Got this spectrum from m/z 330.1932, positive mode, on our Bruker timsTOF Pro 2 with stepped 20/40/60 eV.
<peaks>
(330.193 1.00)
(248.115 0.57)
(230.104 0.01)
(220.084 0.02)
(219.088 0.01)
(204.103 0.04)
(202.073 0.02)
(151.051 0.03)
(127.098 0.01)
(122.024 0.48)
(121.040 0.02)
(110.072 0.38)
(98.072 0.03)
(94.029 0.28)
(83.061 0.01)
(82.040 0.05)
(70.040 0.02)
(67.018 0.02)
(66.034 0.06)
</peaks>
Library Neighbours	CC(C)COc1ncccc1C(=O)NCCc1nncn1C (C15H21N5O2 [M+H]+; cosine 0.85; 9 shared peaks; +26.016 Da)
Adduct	[M+H]+
Neutral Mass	329.1852
Candidate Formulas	C9H25ClFN9O (+1.4 ppm), C17H23N5O2 (+2.3 ppm), C14H27ClF3N3 (+4.1 ppm), C16H27NO6 (+6.3 ppm), C14H29F2NO3S (+7.0 ppm); 27 CHNOPSFCl formulas within 10 ppm
Formula	C17H23N5O2
Fragments	248.115 C11H14N5O2+, 204.103 C12H14NO2+, 122.024 C6H4NO2+, 110.072 C5H8N3+, 98.072 C4H8N3+, 94.029 C5H4NO+, 82.040 C3H4N3+, 66.034 C4H4N+
Smiles	CCn1cnnc1CNC(=O)c1ccnc(OC2CCCCC2)c1
Name	2-(cyclohexyloxy)-N-[(4-ethyl-4H-1,2,4-triazol-3-yl)methyl]pyridine-4-carboxamide
